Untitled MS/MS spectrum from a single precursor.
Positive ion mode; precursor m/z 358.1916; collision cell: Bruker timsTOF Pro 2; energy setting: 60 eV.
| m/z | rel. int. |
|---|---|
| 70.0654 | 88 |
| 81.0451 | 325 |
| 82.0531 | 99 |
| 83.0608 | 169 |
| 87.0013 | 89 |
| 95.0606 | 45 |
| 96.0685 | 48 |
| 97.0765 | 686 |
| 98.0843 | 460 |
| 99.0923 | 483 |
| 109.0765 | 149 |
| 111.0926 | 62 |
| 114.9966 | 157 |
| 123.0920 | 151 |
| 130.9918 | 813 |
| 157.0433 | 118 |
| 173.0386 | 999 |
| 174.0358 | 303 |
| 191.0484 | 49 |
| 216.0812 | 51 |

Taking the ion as [M+H]+, the neutral mass is 358.1916 - 1.0073 = 357.1843 Da.
Elemental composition C15H27N5O3S (+2.4 ppm, RDBE 5), picked from 46 formulas within 10 ppm.
Annotated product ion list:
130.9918 C3H3N2O2S+, loss of C12H25N3O
114.9966 C3H3N2OS+, loss of C12H25N3O2
99.0923 C5H11N2+, loss of C10H17N3O3S
98.0843 C5H10N2+, loss of C10H18N3O3S
97.0765 C5H9N2+, loss of C10H19N3O3S
83.0608 C4H7N2+, loss of C11H21N3O3S
81.0451 C4H5N2+, loss of C11H23N3O3S
Matched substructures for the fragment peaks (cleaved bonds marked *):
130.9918 *n1cnc(S(*)(=O)=O)c1
99.0923 *CN1CCN(*)CC1
98.0843 *CN1CCN(*)CC1
97.0765 *CN1CCN(*)CC1
Verdict: CC(C)NC(=O)CN1CCN(S(=O)(=O)c2cn(C(C)C)cn2)CC1 (formula C15H27N5O3S).
